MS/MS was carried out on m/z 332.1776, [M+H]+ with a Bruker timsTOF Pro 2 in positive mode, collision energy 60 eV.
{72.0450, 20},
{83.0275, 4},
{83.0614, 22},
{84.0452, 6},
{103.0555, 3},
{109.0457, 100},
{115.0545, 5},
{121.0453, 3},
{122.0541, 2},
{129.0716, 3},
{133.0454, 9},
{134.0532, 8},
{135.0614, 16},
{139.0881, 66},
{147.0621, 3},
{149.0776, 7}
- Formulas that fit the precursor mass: C19H26NO2P (+0.6 ppm), C18H22FN3O2 (+2.2 ppm), C21H21N3O (+5.6 ppm), C13H25N5O3S (+7.6 ppm); 36 CHNOPSFCl formulas within 10 ppm
- Determine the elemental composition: C18H22FN3O2
- Major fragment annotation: 149.0776 C10H10F+; 135.0614 C9H8F+; 134.0532 C9H7F+; 133.0454 C9H6F+; 109.0457 C7H6F+; 84.0452 C4H6NO+; 83.0614 C4H7N2+; 72.0450 C3H6NO+
- Any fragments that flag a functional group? 109.0457 = fluorobenzyl
- Sum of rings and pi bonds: 9
- SMILES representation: CCc1nc(C(C)(C)NC(=O)C2CCC2c2ccc(F)cc2)no1
